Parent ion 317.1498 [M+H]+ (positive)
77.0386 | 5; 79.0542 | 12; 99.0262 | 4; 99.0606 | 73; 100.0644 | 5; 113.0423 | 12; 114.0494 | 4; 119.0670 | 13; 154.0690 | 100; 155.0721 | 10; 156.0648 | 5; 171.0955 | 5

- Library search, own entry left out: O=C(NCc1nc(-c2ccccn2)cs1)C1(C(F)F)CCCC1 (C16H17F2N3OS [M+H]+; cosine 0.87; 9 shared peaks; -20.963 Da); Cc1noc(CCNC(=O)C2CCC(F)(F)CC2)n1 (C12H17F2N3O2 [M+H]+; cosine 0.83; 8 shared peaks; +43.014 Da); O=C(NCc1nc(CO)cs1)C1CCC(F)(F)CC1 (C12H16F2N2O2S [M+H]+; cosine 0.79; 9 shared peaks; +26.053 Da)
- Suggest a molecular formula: C15H22F2N2OS
- Proposed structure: CC(C)(C)c1csc(CNC(=O)C2CCC(F)(F)CC2)n1
- Instrument: Bruker timsTOF Pro 2
- CE: 40 eV
- Collision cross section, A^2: 175.8
